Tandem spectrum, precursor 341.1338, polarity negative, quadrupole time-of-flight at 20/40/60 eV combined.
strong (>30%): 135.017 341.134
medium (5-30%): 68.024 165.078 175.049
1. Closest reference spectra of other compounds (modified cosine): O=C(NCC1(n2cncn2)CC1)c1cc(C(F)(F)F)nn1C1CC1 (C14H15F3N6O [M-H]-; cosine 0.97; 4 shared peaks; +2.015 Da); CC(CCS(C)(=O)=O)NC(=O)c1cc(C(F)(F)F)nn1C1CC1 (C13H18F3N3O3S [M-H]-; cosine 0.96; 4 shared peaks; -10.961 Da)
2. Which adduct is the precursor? [M-H]-
3. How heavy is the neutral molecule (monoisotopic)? 342.1416
4. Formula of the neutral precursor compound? C14H17F3N6O
5. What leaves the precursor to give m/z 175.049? C7H10N4O
6. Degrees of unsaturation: 8
7. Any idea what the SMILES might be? CC(NC(=O)c1cc(C(F)(F)F)nn1C1CC1)C(C)n1cncn1
